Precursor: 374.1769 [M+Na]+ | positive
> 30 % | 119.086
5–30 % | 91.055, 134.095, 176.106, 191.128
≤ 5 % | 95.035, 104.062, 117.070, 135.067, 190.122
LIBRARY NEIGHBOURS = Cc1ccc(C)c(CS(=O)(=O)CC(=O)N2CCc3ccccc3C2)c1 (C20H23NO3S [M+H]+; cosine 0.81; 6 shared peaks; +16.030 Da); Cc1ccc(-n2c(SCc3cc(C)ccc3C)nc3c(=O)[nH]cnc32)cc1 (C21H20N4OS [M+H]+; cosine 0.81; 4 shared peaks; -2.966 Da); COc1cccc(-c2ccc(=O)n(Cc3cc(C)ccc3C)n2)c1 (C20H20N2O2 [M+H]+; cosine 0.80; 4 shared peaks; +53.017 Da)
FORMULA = C19H29NO3S
PRECURSOR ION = C19H29NNaO3S+
FRAGMENTS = 191.128 C10H18NNaO+, 176.106 C9H15NNaO+, 134.095 C7H13NNa+, 119.086 C9H11+, 91.055 C7H7+
DIAGNOSTIC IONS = 91.055 = benzyl/tropylium
RDBE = 6
SMILES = C1(C)CCC(NC(=O)C(C)S(=O)(=O)Cc2cc(C)ccc2C)CC1
INSTRUMENT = Bruker timsTOF Pro 2
COLLISION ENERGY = 40 eV
CCS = 196.3
